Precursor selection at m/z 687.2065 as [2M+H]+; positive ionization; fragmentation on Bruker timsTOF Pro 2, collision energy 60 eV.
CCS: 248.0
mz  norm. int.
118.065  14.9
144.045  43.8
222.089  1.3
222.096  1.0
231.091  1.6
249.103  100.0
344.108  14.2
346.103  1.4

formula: C17H17N3O3S
smiles: c1(C)ccc(NC(=O)c2ccc3[nH]ccc3c2)cc1S(=O)(=O)NC
